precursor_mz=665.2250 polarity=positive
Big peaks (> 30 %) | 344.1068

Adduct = [2M+Na]+
Formula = C17H17F2NO3
Instrument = Bruker timsTOF Pro 2
Collision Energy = 20/40/60 eV combined
Ccs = 240.4
